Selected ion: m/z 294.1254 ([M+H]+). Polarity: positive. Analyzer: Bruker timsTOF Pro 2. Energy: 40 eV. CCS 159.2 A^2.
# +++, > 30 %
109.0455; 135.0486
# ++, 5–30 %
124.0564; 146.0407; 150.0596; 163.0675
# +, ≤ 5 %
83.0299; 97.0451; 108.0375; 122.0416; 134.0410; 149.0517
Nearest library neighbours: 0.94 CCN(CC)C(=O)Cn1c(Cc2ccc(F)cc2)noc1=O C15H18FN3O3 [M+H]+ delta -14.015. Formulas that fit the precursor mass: C14H16FN3O3 (+1.9 ppm), C12H18F3N3S (+2.6 ppm), C9H17ClFN7O (+4.8 ppm), C9H16F5N3O2 (+6.3 ppm), C12H16ClN7 (+8.7 ppm); 27 CHNOPSFCl formulas within 10 ppm. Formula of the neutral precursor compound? C14H16FN3O3. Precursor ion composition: C14H17FN3O3+. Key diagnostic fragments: 109.0455 = fluorobenzyl. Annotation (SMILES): n1(CC(=O)NCCC)c(Cc2ccc(F)cc2)noc1=O.
